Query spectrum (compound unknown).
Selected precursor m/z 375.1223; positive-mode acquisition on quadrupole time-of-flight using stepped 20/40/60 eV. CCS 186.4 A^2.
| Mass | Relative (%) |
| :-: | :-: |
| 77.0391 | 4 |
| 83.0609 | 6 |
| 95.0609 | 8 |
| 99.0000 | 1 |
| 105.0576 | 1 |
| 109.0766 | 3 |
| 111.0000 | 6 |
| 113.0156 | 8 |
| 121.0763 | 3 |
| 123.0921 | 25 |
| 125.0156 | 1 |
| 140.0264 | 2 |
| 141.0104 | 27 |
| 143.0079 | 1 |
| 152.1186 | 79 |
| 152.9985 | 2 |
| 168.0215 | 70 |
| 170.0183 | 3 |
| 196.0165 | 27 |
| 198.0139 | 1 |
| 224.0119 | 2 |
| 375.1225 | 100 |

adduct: [M+H]+
neutral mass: 374.1146
precursor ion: C18H20ClN4O3+
fragments: 196.0165 C9H7ClNO2+; 168.0215 C8H7ClNO+; 152.1186 C8H14N3+; 141.0104 C7H6ClO+; 123.0921 C7H11N2+
diagnostic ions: 77.0391 = phenyl
formula: C18H19ClN4O3
rdbe: 11
groups: amide; lactam; benzene ring; pyrrolidine; imidazole; aryl chloride
smiles: Clc1ccc2c(c1)N(CC(=O)N1CCC(c3nccn3C)C1)C(=O)CO2
